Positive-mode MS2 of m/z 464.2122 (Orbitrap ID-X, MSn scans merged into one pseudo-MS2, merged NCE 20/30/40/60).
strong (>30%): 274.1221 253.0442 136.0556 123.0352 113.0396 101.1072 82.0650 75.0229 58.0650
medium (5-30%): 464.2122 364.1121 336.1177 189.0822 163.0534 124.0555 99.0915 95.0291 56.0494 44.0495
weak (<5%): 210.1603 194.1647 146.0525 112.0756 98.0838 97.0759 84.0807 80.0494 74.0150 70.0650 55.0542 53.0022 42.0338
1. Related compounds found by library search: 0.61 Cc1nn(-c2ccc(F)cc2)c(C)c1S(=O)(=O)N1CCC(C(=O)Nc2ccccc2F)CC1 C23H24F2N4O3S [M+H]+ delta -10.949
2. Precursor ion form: [M+H]+
3. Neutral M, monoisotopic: 463.2053
4. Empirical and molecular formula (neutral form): C22H30FN5O3S
5. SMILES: Cc1nn(-c2ccc(F)cc2)c(C)c1S(=O)(=O)N1CCC(C(=O)N2CCN(C)CC2)CC1
6. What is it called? 1-(1-{[1-(4-FLUOROPHENYL)-3,5-DIMETHYL-1H-PYRAZOL-4-YL]SULFONYL}PIPERIDINE-4-CARBONYL)-4-METHYLPIPERAZINE
